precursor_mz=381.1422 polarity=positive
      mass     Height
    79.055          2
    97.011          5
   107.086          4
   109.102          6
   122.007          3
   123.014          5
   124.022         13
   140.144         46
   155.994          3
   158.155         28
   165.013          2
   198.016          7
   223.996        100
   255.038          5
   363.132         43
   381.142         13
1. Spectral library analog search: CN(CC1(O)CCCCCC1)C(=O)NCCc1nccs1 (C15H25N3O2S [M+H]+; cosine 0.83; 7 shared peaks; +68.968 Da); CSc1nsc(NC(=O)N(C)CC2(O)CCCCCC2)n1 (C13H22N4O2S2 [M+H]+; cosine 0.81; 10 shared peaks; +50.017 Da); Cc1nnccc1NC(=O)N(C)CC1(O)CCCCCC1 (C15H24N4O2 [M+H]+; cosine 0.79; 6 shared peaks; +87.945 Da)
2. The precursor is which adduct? [M+H]+
3. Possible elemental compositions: C17H24N4O2S2 (+2.3 ppm), C19H22F2N2O2S (-5.5 ppm), C17H19ClF2N6 (+5.6 ppm), C10H23ClF2N6O5 (-9.8 ppm); 125 CHNOPSFCl formulas within 10 ppm
4. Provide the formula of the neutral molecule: C17H24N4O2S2
5. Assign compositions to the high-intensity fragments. 363.132 C17H23N4OS2+, 255.038 C9H11N4OS2+, 223.996 C8H6N3OS2+, 198.016 C7H8N3S2+, 158.155 C9H20NO+, 140.144 C9H18N+, 109.102 C8H13+, 97.011 C5H5S+
6. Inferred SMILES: n1c(-c2sccc2C)nsc1NC(=O)N(C)CC1(O)CCCCCC1
7. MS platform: Bruker timsTOF Pro 2
8. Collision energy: 20/40/60 eV combined
9. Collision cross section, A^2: 193.7
